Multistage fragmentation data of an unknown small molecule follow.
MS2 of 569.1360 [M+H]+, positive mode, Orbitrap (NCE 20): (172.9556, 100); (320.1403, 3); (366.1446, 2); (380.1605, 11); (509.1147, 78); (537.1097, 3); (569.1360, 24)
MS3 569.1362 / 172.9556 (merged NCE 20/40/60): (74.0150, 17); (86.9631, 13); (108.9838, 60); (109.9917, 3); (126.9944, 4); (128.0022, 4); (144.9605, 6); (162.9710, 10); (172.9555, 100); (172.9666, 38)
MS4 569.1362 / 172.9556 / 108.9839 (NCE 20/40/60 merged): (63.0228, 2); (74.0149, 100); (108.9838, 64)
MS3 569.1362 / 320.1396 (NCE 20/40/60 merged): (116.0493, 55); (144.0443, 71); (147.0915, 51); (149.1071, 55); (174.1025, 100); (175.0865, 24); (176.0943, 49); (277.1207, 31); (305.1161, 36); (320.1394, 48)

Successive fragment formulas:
C28H27Cl2N4O5+, minus C21H24N4O4 gives C7H3Cl2O+, minus CHClO gives C6H2Cl+
C28H27Cl2N4O5+, minus C9H9Cl2NO3 gives C19H18N3O2+
FORMULA: C28H26Cl2N4O5
NAME: Carotegrast methyl
SMILES: COC(=O)C(Cc1ccc(-n2c(=O)c3cc(N(C)C)ccc3n(C)c2=O)cc1)NC(=O)c1c(Cl)cccc1Cl
